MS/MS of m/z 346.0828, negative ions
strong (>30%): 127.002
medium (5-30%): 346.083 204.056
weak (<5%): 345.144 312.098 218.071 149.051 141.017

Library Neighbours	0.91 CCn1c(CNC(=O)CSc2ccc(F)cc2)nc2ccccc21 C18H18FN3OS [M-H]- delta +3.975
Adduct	[M-H]-
Neutral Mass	347.0904
Formula	C17H15F2N3OS
Fragments	127.002 C6H4FS-
Rdbe	11
Smiles	Cn1c(CNC(=O)CSc2ccc(F)cc2)nc2cc(F)ccc21
Name	N-[(5-fluoro-1-methyl-1H-1,3-benzodiazol-2-yl)methyl]-2-[(4-fluorophenyl)sulfanyl]acetamide
Instrument	Bruker timsTOF Pro 2
Collision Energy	20 eV
Ccs	177.9
